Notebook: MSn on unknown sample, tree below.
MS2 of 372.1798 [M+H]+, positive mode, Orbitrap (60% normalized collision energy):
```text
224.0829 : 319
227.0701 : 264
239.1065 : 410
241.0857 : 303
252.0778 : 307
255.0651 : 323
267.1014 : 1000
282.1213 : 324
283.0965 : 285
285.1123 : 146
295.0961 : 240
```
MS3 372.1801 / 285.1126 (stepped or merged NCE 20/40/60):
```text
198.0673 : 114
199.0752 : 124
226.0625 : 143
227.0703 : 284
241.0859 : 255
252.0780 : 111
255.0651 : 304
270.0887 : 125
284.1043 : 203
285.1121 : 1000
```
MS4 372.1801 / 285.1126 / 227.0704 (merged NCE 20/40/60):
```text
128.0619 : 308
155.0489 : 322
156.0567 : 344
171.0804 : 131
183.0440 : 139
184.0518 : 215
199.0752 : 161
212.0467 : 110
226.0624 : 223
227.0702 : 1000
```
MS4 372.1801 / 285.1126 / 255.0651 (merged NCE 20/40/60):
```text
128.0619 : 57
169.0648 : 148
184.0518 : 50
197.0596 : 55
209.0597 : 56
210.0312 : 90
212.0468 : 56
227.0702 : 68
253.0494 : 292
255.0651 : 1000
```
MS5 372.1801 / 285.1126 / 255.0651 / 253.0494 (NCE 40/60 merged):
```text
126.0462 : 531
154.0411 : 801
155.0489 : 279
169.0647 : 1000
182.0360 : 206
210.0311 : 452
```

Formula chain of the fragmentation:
C21H26NO5+, minus C4H9NO gives C17H17O4+, minus C3H6O gives C14H11O3+
C21H26NO5+, minus C4H9NO gives C17H17O4+, minus C2H6 gives C15H11O4+, minus H2 gives C15H9O4+
1. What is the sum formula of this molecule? C21H25NO5
2. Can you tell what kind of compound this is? Tropones
3. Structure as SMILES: CNC1CCc2cc(OC)c(OC)c(OC)c2-c2ccc(OC)c(=O)cc21
4. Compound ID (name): Demecolcine
5. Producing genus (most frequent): Colchicum
